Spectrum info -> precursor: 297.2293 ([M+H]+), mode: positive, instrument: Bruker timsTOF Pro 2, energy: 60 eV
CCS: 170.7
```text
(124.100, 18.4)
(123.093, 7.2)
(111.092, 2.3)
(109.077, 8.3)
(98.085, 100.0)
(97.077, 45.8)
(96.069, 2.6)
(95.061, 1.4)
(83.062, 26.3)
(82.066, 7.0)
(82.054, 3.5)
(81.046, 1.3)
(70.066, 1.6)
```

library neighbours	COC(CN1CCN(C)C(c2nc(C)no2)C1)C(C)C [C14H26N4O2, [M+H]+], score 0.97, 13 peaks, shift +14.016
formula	C15H28N4O2
smiles	COC(CC(C)C)CN1CCN(C)C(c2nc(C)no2)C1
name	4-(2-methoxy-4-methylpentyl)-1-methyl-2-(3-methyl-1,2,4-oxadiazol-5-yl)piperazine
